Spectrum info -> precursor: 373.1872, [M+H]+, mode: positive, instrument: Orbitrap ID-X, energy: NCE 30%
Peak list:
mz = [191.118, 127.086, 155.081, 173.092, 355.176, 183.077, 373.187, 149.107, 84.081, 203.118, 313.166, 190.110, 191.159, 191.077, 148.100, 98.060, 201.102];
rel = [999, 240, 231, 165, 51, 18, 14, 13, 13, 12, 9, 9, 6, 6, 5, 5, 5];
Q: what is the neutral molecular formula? C19H24N4O4. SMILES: CCC1(C)NC(=O)N(CC(=O)Nc2ccc3c(c2)CCCN3C(C)=O)C1=O.
